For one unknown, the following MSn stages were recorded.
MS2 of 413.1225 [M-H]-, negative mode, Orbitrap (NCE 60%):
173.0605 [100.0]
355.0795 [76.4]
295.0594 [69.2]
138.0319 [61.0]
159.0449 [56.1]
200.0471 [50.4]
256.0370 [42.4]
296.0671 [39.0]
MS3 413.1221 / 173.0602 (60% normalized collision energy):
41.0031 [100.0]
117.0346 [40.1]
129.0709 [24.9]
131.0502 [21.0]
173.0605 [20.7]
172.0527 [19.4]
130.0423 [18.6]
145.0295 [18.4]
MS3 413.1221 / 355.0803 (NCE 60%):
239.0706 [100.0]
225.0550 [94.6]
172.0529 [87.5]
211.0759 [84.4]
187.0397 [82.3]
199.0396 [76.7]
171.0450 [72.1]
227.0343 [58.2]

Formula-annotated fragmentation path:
C22H21O8-, minus C11H12O6 gives C11H9O2-
C22H21O8-, minus C3H6O gives C19H15O7-
{"formula": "C22H22O8", "class": "Lignan lactones", "np_class": "Shikimates and Phenylpropanoids > Lignans > Arylnaphthalene and aryltetralin lignans", "smiles": "COc1cc(C2c3cc4c(c(O)c3CC3COC(=O)C32)OCO4)cc(OC)c1OC", "name": "beta-Peltatin", "reported_from": "Podophyllum peltatum, Sinopodophyllum hexandrum, among others"}
